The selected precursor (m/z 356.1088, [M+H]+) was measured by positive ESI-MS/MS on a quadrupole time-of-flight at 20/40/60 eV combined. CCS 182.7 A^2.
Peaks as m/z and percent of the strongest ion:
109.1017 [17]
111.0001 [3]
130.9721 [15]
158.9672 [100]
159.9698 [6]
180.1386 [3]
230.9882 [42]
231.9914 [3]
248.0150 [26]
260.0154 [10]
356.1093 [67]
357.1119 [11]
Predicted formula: C17H22ClNO3S
Connectivity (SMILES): O=C(CCS(=O)(=O)c1ccc(Cl)cc1)NCCC1=CCCCC1
